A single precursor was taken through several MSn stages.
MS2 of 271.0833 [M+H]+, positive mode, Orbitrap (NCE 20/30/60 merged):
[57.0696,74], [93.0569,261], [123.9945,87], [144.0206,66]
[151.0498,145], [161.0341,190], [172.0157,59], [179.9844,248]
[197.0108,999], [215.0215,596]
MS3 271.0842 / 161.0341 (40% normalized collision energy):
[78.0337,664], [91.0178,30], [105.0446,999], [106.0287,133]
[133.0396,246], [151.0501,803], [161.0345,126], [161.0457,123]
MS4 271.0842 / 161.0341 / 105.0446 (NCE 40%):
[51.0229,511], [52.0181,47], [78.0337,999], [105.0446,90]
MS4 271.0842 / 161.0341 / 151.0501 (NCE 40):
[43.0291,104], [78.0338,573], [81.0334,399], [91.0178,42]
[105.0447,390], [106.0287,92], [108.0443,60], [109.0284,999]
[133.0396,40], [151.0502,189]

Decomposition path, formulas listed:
C12H16ClN2O3+, minus C4H11ClO gives C8H5N2O2+, minus C2O2 gives C6H5N2+
1. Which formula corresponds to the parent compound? C12H15ClN2O3
2. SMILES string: CC(C)(C)NC(=O)Nc1cc(C(=O)O)ccc1Cl
